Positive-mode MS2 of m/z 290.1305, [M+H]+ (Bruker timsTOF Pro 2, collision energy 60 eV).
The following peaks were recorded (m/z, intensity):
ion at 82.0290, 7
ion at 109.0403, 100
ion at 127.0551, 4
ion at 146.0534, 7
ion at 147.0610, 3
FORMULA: C15H16FN3O2
SMILES: Cc1[nH]ncc1C(=O)N1CC(O)CC1c1cccc(F)c1
